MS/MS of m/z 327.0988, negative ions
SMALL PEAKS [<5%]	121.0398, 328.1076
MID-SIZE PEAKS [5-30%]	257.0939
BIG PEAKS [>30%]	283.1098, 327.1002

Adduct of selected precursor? [M-H]-. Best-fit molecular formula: C17H16N2O5. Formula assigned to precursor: C17H15N2O5-. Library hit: 5-{[2-(2,3-dihydro-1,4-benzodioxin-6-yl)ethyl]carbamoyl}pyridine-2-carboxylic acid. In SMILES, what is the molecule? O=C(NCCc1ccc2c(c1)OCCO2)c1ccc(C(=O)O)nc1. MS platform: Bruker timsTOF Pro 2. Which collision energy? 20 eV. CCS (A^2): 171.5.
